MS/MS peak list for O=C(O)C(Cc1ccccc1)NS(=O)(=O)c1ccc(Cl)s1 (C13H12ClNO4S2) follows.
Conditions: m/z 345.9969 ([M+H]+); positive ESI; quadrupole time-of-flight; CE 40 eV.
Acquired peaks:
ProductMz  rel. int.  label
77.039  0.17  C6H5+
105.071  0.25  C8H9+
116.957  0.75  C4H2ClS+
120.083  0.36
131.086  0.26
132.954  0.27
139.031  0.25
172.034  0.23
177.026  0.17
180.918  1.00  C4H2ClO2S2+
207.002  0.20
208.999  0.33
Ion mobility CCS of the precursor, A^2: 177.1
